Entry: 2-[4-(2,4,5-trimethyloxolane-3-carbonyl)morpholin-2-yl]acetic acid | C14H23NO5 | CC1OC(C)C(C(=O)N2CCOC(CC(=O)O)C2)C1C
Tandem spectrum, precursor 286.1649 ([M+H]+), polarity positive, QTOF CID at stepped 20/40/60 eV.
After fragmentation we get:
intense (over 30%) at m/z 97.065 [C6H9O+] / 146.082 [C6H12NO3+] / 268.155 [C14H22NO4+] / 286.165 [C14H24NO5+].
moderate (5 to 30%) at m/z 85.029 [C4H5O2+] / 86.061 [C4H8NO+] / 88.040 [C3H6NO2+] / 95.086 [C7H11+] / 123.081 [C8H11O+] / 128.071 [C6H10NO2+] / 141.091 [C8H13O2+] / 242.139 [C12H20NO4+].
Collision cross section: 163.2
